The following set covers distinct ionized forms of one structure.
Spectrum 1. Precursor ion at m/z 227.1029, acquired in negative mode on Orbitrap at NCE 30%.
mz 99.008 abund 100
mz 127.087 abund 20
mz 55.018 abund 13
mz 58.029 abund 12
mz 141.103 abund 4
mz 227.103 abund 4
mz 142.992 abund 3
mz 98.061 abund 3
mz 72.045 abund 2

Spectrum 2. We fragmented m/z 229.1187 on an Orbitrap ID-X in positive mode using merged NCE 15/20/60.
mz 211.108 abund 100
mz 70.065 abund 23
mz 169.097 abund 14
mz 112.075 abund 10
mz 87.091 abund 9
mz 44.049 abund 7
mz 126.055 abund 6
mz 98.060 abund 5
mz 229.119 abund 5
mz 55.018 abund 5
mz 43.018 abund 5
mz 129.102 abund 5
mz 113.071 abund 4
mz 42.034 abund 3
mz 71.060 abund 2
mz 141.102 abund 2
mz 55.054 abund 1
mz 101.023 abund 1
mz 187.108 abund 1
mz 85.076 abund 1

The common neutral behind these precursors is 228.1102 from 227.1029 as [M-H]-; 228.1114 from 229.1187 as [M+H]+.
1. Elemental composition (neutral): C10H16N2O4
2. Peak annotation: from the [M-H]- precursor, 141.103 C7H13N2O-, 127.087 C6H11N2O-, 99.008 C4H3O3-, 58.029 C2H4NO-, 55.018 C3H3O-
3. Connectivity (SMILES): CC(=O)N1CCN(C(=O)CCC(=O)O)CC1
